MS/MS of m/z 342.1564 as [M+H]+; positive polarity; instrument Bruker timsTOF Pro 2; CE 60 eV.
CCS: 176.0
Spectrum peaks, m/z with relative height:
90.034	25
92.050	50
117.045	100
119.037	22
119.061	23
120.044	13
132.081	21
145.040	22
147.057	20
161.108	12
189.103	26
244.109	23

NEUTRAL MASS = 341.1488
FORMULA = C17H19N5O3
RDBE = 11
SMILES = Cc1noc(CC2(O)CCCN(C(=O)c3ccc4cncn4c3)C2)n1
